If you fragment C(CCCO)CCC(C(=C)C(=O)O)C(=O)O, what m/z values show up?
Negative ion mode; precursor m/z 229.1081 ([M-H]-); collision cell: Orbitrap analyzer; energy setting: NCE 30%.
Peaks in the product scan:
large, > 30 %: 185.118. medium, 5–30 %: 139.113.
